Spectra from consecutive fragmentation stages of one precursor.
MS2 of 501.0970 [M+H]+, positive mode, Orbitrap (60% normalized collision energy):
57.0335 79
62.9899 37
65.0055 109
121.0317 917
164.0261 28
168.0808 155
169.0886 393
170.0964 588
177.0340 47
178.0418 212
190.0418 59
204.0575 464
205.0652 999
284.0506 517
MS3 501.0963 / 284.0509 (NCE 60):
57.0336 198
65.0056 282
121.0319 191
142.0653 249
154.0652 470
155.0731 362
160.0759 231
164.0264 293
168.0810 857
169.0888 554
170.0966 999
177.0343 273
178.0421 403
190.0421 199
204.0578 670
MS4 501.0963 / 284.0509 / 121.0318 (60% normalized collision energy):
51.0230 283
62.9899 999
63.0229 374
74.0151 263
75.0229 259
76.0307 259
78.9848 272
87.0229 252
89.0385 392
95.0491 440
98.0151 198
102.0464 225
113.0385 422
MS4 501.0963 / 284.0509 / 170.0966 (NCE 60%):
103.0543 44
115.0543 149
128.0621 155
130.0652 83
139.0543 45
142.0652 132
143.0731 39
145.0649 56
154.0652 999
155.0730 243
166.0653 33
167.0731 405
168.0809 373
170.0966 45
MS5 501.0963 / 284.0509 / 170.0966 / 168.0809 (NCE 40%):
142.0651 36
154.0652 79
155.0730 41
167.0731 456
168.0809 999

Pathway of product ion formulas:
C21H21ClF3N4O3S+, minus C8H6F3N3O gives C13H15ClNO2S+, minus C9H6ClN gives C4H9O2S+
C21H21ClF3N4O3S+, minus C8H6F3N3O gives C13H15ClNO2S+, minus CH3ClO2S gives C12H12N+, minus H2 gives C12H10N+
Question: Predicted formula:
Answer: C21H20ClF3N4O3S
Question: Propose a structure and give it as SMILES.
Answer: CS(=O)(=O)CCCn1c(Cn2c(=O)n(CC(F)(F)F)c3ccncc32)cc2cc(Cl)ccc21
Question: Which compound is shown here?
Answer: Rilematovir
